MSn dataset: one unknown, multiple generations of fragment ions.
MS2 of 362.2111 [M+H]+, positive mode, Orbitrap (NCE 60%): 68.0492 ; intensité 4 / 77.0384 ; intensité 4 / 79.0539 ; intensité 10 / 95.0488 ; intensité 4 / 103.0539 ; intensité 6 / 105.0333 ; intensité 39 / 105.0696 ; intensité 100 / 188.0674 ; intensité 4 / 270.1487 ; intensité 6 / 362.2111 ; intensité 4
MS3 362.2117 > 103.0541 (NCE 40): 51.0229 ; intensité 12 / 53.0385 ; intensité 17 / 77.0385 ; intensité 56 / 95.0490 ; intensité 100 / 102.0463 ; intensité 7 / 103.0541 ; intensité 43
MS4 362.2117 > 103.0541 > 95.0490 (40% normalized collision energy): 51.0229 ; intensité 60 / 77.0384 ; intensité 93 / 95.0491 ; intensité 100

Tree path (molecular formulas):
C24H28NO2+ -(C16H21NO2)-> C8H7+
What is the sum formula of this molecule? C24H27NO2. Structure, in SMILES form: O=C(OC1C2CCC1C1CN(CCc3ccccc3)CC12)c1ccccc1.
